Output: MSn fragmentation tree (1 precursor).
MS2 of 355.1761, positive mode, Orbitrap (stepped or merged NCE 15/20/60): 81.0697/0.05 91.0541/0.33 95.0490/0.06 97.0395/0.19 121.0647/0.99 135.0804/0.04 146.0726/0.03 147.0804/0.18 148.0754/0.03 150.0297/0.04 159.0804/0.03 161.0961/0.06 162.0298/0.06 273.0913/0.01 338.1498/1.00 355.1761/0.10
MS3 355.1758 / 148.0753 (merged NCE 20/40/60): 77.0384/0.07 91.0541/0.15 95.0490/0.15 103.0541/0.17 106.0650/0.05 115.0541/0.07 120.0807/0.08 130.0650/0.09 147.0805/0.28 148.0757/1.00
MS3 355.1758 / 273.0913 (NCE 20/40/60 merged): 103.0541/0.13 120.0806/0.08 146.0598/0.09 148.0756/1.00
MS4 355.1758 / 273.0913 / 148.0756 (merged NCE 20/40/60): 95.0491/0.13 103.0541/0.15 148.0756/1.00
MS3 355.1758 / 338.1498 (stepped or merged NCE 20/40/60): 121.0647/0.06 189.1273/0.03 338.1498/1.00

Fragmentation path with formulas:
C19H23N4O3+, minus H3N gives C19H20N3O3+
1. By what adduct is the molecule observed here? [M+H]+
2. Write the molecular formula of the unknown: C19H22N4O3
3. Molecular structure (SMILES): COc1cccc(CC2CCN(C(=O)c3nccnc3C(N)=O)CC2)c1
